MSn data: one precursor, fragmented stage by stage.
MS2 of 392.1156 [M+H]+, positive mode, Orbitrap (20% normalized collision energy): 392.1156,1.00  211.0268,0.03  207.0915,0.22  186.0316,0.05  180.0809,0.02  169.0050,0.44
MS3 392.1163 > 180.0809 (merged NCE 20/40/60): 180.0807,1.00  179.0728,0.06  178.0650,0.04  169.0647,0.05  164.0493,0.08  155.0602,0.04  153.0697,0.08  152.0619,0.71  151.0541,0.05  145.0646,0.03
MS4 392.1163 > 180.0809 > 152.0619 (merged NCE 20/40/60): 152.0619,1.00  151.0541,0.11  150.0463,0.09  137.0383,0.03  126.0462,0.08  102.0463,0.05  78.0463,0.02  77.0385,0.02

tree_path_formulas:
C22H19ClN3O2+ -(C9H9ClN2O2)-> C13H10N+ -(CH2N)-> C12H8+
Formula	C22H18ClN3O2
Smiles	COc1ccc(Cl)cc1C(=O)NN=Cc1ccc2c(c1)c1ccccc1n2C
